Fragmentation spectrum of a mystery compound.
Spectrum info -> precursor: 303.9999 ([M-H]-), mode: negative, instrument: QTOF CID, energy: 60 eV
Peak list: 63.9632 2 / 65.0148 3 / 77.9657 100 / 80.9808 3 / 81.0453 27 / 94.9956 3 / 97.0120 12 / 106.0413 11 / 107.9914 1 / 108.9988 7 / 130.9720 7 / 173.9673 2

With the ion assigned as [M-H]-, the free molecule has mass 303.9999 + 1.0073 = 305.0072.
My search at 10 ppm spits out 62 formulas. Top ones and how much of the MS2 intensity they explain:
C10H6F3N3O3S -3.3 ppm, 100%
C10H12ClN3O2S2 +4.0 ppm, 100%
C9H12N3O3PS2 +4.6 ppm, 100%
Same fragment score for C10H12ClN3O2S2 and C10H6F3N3O3S; reported formula C10H12ClN3O2S2 (error +4.0 ppm, RDBE 6).
Annotated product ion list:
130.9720 C5H4ClS-, loss of C5H7N3O2S
97.0120 C5H5S-, loss of C5H6ClN3O2S
81.0453 C4H5N2-, loss of C6H6ClNO2S2
77.9657 NO2S-, loss of C10H11ClN2S
65.0148 C3HN2-, loss of C7H10ClNO2S2
Portions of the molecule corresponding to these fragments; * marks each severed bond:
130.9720 *c1cc(C)c(Cl)s1
97.0120 *c1cc(C)c(*)s1
81.0453 *c1c[nH]nc1C
77.9657 *NS(*)(=O)=O
Verdict: Cc1cc(S(=O)(=O)NCc2c[nH]nc2C)sc1Cl (formula C10H12ClN3O2S2).
